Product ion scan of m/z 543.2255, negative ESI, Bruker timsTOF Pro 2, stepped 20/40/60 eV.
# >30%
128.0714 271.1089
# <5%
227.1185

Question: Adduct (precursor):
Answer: [2M-H]-
Question: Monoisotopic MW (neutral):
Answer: 272.1161
Question: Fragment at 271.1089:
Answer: C15H15N2O3-
Question: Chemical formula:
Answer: C15H16N2O3
Question: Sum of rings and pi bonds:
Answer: 9
Question: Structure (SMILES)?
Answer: O=C(O)C1CCCN(C(=O)c2c[nH]c3ccccc23)C1
